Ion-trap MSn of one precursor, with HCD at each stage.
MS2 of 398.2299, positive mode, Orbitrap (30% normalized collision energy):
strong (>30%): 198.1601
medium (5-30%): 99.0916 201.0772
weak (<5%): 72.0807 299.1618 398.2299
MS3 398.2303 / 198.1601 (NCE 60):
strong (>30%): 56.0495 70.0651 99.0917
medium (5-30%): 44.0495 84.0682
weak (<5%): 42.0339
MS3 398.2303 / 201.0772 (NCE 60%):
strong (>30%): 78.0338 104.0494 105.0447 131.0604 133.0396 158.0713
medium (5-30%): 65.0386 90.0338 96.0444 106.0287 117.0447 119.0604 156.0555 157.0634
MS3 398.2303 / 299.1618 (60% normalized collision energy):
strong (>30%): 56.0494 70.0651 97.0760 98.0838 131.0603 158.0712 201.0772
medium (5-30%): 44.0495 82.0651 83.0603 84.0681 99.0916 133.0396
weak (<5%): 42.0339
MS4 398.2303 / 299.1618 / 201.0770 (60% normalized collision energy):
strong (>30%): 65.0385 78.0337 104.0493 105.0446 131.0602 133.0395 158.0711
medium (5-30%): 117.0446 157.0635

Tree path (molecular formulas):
C20H28N7O2+, minus C10H8N4O gives C10H20N3O+
C20H28N7O2+, minus C10H19N3O gives C10H9N4O+
C20H28N7O2+, minus C5H9NO gives C15H19N6O+, minus C5H10N2 gives C10H9N4O+
Selected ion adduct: [M+H]+. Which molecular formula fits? C20H27N7O2. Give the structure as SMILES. O=C(CN1CCN(C(=O)NCc2cccnc2-n2ccnc2)CC1)N1CCCC1.
